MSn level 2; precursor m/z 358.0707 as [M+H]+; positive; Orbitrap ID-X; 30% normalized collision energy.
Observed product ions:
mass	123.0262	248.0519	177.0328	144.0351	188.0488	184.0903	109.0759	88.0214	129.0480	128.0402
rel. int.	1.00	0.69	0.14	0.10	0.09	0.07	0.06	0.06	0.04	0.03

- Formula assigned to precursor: C14H20N3O2S3+
- Formula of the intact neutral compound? C14H19N3O2S3
- 2D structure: Cc1nc(S(=O)(=O)N2CCSC(c3cccs3)CC2)cn1C
